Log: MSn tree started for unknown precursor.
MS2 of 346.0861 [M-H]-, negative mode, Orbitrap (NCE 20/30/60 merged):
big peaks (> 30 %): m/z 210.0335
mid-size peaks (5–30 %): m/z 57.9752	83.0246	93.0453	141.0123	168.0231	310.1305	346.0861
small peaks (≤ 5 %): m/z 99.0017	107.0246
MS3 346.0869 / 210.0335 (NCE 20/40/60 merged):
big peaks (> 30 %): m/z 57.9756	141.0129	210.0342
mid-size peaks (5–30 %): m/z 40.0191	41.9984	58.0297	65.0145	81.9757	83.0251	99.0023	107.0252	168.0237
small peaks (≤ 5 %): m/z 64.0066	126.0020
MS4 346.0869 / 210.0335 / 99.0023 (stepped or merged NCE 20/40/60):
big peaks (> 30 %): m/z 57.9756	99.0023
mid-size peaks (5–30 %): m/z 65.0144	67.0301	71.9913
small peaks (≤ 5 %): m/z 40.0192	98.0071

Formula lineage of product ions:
C16H16N3O4S-, minus C8H8O2 gives C8H8N3O2S-, minus C5H5NO2 gives C3H3N2S-
Formula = C16H17N3O4S
Name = N-[4-(8-methoxy-2,3,4,5-tetrahydro-1,4-benzoxazepine-4-carbonyl)-1,3-thiazol-2-yl]acetamide
Smiles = COc1ccc2c(c1)OCCN(C(=O)c1csc(NC(C)=O)n1)C2
